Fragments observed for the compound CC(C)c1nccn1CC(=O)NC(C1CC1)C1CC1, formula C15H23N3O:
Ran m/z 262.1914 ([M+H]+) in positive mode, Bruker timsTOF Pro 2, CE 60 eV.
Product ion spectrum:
[168.1131,11] "C8H14N3O+"|[152.0826,20] "C7H10N3O+"|[151.0868,4] "C8H11N2O+"|[126.0670,5] "C5H8N3O+"|[123.0916,18] "C7H11N2+"|[111.0922,100] "C6H11N2+"|[109.0766,74] "C6H9N2+"|[109.0398,4] "C5H5N2O+"|[108.0693,5] "C6H8N2+"|[107.0609,13] "C6H7N2+"|[96.0686,86] "C5H8N2+"|[95.0607,87] "C5H7N2+"|[91.0545,5] "C7H7+"|[83.0602,3] "C4H7N2+"|[82.0521,4] "C4H6N2+"|[81.0447,21] "C4H5N2+"|[79.0541,5] "C6H7+"|[77.0387,8] "C6H5+"|[69.0446,28] "C3H5N2+"|[67.0540,6] "C5H7+"
